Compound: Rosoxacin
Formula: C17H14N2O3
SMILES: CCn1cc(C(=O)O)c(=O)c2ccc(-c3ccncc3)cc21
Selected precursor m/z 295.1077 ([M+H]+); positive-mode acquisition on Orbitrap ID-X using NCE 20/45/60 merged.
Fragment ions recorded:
# above 30% of base peak
295.1082 [C17H15N2O3+] 251.1181 [C16H15N2O+] 222.0790 [C14H10N2O+] 194.0839 [C13H10N2+]
# 5-30%
277.0977 [C17H13N2O2+] 267.0769 [C15H11N2O3+] 223.0869 [C14H11N2O+] 221.0712 [C14H9N2O+] 193.0762 [C13H9N2+] 181.0762
# below 5%
249.1024 [C16H13N2O+] 249.0666 [C15H9N2O2+] 209.1077 [C14H13N2+] 207.0923 [C14H11N2+] 206.0841 [C14H10N2+] 205.0762 [C14H9N2+] 166.0653
